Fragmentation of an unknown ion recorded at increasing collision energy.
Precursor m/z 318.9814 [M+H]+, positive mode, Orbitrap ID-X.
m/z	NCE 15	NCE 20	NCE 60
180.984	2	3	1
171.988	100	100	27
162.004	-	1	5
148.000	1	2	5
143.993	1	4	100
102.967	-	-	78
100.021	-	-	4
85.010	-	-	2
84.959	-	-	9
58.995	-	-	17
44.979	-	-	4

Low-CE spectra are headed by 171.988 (C6H6NOS2+); high-CE spectra are headed by 143.993 (C5H6NS2+).
{"formula": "C9H10N4OS4", "smiles": "CSc1nnc(NC(=O)CSc2nc(C)cs2)s1"}
